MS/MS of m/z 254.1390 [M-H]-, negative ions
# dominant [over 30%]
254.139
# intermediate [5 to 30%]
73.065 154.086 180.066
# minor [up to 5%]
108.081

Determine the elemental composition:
C13H21NO4
Main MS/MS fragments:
180.066 C9H10NO3-, 154.086 C8H12NO2-, 108.081 C7H10N-, 73.065 C4H9O-
Structure, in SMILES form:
CC(C)(C)OC(=O)N1CC2C(C1C(=O)O)C2(C)C
MS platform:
Orbitrap ID-X
Collision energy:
NCE 20
